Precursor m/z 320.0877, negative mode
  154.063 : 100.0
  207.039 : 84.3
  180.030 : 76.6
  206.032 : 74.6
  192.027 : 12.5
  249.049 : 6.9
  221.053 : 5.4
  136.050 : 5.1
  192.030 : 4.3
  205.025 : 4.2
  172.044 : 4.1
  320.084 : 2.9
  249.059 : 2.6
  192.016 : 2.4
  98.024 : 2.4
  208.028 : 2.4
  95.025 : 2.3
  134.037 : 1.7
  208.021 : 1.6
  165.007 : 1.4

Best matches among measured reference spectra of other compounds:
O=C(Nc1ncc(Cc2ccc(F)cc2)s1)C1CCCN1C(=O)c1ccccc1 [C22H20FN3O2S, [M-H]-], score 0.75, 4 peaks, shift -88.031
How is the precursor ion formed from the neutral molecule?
[M-H]-
Monoisotopic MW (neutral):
321.0947
Chemical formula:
C15H16FN3O2S
Peak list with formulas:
207.039 C10H8FN2S-; 206.032 C10H7FN2S-; 205.025 C10H6FN2S-; 192.030 C10H7FNS-; 180.030 C9H7FNS-
Translate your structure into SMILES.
Cc1sc(NC(=O)C2CC(O)CN2)nc1-c1ccc(F)cc1
Instrument:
Bruker timsTOF Pro 2
Energy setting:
40 eV
Collision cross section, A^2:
178.0
